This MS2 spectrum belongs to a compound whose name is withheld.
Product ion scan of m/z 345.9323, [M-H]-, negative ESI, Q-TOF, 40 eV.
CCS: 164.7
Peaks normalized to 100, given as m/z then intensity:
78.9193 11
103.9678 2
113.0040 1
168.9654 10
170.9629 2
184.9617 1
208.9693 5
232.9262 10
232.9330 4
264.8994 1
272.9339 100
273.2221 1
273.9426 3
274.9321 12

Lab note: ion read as [M-H]-, so M = 345.9323 + 1.0073 = 346.9396 Da.
Allowing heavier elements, C10H10BrN3O2S2 fits at -0.6 ppm (RDBE 7).
Going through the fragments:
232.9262 C7H6BrO2S-, loss of C3H3N3S
168.9654 C7H6Br-, loss of C3H3N3O2S2
78.9193 Br-, loss of C10H9N3O2S2; bromide
Substructure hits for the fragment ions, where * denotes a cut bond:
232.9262 *S(=O)(=O)c1ccc(Br)cc1C
168.9654 *c1ccc(Br)cc1C
The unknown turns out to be 4-bromo-2-methyl-N-(5-methyl-1,3,4-thiadiazol-2-yl)benzene-1-sulfonamide; its formula is C10H10BrN3O2S2 and its SMILES is Cc1nnc(NS(=O)(=O)c2ccc(Br)cc2C)s1.
